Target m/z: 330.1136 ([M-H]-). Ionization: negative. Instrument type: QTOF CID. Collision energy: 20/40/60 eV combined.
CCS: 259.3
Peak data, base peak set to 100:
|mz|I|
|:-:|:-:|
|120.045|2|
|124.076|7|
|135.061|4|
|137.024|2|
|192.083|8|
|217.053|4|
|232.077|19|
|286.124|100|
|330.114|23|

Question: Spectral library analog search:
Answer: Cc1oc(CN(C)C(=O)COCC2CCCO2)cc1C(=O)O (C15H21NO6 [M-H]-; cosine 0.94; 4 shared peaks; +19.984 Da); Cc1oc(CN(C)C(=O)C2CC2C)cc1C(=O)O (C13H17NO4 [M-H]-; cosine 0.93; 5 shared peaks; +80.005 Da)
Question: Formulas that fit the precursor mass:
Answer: C21H17NO3 (+0.1 ppm), C12H19FN5O3P (-0.2 ppm), C18H18FNO4 (-3.4 ppm); 60 CHNOPSFCl formulas within 10 ppm
Question: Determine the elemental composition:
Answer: C18H18FNO4
Question: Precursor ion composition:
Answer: C18H17FNO4-
Question: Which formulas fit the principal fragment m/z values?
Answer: 286.124 C17H17FNO2-, 192.083 C11H11FNO-, 135.061 C9H8F-, 124.076 C7H10NO-
Question: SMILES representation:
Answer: Cc1oc(CN(C)C(=O)C2CC2c2ccc(F)cc2)cc1C(=O)O
